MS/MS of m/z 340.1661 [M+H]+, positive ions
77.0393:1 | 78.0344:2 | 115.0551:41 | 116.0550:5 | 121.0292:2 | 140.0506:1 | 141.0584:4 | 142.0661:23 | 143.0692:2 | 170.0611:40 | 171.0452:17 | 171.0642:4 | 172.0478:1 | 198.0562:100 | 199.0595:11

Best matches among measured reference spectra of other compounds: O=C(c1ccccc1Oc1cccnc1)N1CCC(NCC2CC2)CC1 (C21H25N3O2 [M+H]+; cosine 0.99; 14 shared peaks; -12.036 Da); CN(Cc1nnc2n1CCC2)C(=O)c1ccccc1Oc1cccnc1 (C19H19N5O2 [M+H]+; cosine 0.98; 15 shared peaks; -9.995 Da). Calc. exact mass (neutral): 339.1583. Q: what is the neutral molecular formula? C19H21N3O3. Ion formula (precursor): C19H22N3O3+. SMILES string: CN(CC(=O)N1CCCC1)C(=O)c1ccccc1Oc1cccnc1. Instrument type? Bruker timsTOF Pro 2. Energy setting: 60 eV. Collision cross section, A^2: 177.4.
